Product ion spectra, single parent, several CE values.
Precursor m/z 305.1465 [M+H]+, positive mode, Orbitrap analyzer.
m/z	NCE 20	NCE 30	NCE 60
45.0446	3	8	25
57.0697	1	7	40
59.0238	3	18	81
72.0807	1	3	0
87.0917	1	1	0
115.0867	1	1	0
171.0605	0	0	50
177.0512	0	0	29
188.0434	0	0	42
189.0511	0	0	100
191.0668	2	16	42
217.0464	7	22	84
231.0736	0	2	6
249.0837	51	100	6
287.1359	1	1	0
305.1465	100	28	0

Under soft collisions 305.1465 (C17H19F2N2O+) leads; under hard collisions 189.0511 (C12H7F2+) leads.
FRAGMENTS	249.0837 C13H11F2N2O+, 217.0464 C13H7F2O+, 191.0668 C12H9F2+, 189.0511 C12H7F2+, 188.0434 C12H6F2+, 171.0605 C12H8F+, 59.0238 CH3N2O+, 57.0697 C4H9+
FORMULA	C17H18F2N2O
SMILES	CCCCNNC(=O)c1ccc(-c2cccc(F)c2F)cc1
